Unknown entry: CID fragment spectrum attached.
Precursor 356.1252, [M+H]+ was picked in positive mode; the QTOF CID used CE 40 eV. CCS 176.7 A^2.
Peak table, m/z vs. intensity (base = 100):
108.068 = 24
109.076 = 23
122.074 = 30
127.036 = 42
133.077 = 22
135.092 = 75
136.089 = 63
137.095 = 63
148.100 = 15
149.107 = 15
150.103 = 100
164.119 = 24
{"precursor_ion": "C16H20F2N3O2S+", "formula": "C16H19F2N3O2S", "smiles": "CN(C1CCCc2c1cnn2C)S(=O)(=O)Cc1c(F)cccc1F"}
